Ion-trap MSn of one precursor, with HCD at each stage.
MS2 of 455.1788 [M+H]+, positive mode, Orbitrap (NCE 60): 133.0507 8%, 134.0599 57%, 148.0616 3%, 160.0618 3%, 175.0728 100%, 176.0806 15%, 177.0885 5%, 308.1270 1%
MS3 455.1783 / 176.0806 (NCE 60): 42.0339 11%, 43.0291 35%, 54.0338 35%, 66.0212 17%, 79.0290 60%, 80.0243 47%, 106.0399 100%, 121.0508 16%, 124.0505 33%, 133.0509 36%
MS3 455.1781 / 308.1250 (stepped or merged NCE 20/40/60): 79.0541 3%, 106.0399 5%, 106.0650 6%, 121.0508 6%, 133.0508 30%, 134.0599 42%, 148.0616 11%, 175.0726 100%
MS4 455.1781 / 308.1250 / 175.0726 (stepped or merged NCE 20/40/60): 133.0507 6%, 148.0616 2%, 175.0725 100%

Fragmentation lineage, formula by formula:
C20H23N8O5+, minus C13H15N2O5 gives C7H8N6+
C20H23N8O5+, minus C5H9NO4 gives C15H14N7O+, minus C8H7NO gives C7H7N6+
Q: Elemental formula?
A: C20H22N8O5
Q: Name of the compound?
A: methotrexate
Q: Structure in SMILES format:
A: CN(Cc1cnc2nc(N)nc(N)c2n1)c1ccc(C(=O)NC(CCC(=O)O)C(=O)O)cc1
